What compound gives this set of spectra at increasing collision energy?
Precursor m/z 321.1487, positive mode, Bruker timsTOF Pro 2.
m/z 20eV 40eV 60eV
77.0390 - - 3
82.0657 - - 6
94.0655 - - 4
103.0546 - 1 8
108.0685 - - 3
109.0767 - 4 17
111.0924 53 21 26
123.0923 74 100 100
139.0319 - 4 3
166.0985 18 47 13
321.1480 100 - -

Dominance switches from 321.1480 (C16H22ClN4O+) to 123.0923 (C7H11N2+) across the collision energy range.
1. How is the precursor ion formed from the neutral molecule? [M+H]+
2. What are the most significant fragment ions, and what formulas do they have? 123.0923 C7H11N2+, 111.0924 C6H11N2+, 109.0767 C6H9N2+
3. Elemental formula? C16H21ClN4O
4. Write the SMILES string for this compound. Cc1nn(C)c(C)c1CNC(=O)NC(C)c1ccc(Cl)cc1
